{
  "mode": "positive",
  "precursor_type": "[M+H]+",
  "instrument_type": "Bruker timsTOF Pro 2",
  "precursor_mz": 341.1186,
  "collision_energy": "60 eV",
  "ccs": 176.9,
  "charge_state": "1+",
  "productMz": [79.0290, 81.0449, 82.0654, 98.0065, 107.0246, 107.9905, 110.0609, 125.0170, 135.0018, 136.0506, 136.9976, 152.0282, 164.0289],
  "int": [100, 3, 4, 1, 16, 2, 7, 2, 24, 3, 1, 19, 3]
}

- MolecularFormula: C16H16N6OS
- Structure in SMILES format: O=C(c1cnccn1)N1CCC(Nc2ncnc3sccc23)CC1
- Which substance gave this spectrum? 1-(pyrazine-2-carbonyl)-N-{thieno[2,3-d]pyrimidin-4-yl}piperidin-4-amine
